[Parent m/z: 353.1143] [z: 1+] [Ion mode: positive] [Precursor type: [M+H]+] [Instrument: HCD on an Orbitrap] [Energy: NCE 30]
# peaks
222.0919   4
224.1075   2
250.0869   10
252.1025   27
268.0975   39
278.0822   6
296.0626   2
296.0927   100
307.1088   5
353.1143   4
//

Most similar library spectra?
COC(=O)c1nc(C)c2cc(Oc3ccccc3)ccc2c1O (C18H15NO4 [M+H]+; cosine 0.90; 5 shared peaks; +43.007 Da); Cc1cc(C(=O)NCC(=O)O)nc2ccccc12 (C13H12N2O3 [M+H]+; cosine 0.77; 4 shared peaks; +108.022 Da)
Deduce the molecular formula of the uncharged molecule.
C19H16N2O5
Annotated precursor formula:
C19H17N2O5+
Determine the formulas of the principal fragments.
307.1088 C18H15N2O3+; 278.0822 C17H12NO3+; 252.1025 C16H14NO2+; 250.0869 C16H12NO2+; 222.0919 C15H12NO+
Can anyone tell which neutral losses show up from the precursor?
CH2O2 (formic acid (or H2O + CO)) to 307.1088, C2H5NO2 (glycine) to 278.0822
Give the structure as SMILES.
Cc1nc(C(=O)NCC(=O)O)c(O)c2ccc(Oc3ccccc3)cc12
Q: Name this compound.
Roxadustat
